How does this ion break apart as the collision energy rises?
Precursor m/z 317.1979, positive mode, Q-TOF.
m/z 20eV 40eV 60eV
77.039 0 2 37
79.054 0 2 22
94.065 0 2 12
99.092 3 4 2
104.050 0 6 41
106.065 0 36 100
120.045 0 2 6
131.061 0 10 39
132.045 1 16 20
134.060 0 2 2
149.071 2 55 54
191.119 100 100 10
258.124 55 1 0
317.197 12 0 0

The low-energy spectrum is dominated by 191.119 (C11H15N2O+), the high-energy spectrum by 106.065 (C7H8N+).
Adduct: [M+H]+
Formula: C17H24N4O2
Name: 3-{[(3-butyl-1,2,4-oxadiazol-5-yl)methyl]amino}-N-(propan-2-yl)benzamide
Smiles: CCCCc1noc(CNc2cccc(C(=O)NC(C)C)c2)n1
